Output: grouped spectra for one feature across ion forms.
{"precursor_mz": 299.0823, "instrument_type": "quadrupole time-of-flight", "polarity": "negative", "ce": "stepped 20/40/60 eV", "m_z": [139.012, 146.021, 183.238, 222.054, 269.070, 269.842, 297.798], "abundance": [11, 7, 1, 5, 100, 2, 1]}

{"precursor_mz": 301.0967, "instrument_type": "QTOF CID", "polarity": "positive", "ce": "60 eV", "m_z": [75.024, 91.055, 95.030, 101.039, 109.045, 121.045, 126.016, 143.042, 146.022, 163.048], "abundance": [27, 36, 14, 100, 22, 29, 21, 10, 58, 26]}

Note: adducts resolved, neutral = 300.0896 from 299.0823 as [M-H]-, 300.0894 from 301.0967 as [M+H]+.
Q: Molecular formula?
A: C14H12F4N2O
Q: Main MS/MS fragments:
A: from the [M+H]+ precursor, 121.045 C8H6F+; 109.045 C7H6F+; 101.039 C8H5+; 95.030 C6H4F+; 91.055 C7H7+
Q: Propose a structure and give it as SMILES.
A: OCC(Nc1ccc(C(F)(F)F)cn1)c1cccc(F)c1
